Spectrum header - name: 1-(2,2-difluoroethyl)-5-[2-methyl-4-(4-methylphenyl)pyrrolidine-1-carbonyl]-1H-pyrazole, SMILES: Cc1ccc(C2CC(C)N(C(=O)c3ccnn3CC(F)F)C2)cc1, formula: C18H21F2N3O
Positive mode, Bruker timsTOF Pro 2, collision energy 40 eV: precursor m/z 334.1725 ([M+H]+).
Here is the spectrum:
88.056 (I=80) 95.024 (I=68)(C4H3N2O+) 105.070 (I=481)(C8H9+) 117.070 (I=182)(C9H9+) 121.040 (I=77)(C6H5N2O+) 131.086 (I=296)(C10H11+) 139.031 (I=999)(C6H4FN2O+) 141.047 (I=178)(C6H6FN2O+) 142.066 (I=153) 144.094 (I=190) 159.037 (I=281)(C6H5F2N2O+) 159.117 (I=701)(C12H15+) 160.076 (I=158)(C10H10NO+) 182.072 (I=88)(C8H9FN3O+) 314.167 (I=195)(C18H21FN3O+) 334.171 (I=165)(C18H22F2N3O+)
